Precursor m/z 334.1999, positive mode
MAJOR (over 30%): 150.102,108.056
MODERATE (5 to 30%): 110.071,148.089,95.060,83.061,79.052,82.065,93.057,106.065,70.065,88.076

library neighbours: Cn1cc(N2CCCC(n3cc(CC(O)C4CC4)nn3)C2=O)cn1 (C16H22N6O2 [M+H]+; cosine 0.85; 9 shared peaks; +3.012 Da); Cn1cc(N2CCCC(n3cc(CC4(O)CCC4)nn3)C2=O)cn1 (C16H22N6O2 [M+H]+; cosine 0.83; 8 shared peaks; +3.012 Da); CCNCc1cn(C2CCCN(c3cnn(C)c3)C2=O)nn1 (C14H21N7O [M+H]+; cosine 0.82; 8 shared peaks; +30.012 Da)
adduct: [M+H]+
formula: C15H23N7O2
fragments: 148.089 C8H10N3+, 110.071 C5H8N3+, 108.056 C5H6N3+, 88.076 C4H10NO+, 83.061 C4H7N2+, 82.065 C5H8N+, 70.065 C4H8N+
smiles: CN(CCO)Cc1cn(C2CCCN(c3cnn(C)c3)C2=O)nn1
instrument: Bruker timsTOF Pro 2
collision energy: 60 eV
ccs: 182.2
